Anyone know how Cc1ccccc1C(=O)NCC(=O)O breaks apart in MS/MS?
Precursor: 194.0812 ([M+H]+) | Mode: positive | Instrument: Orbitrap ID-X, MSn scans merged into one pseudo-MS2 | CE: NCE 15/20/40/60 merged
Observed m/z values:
w, below 5%	51.023 63.023 107.049
m, 5-30%	109.065
s, above 30% of base peak	65.038 91.054 119.049
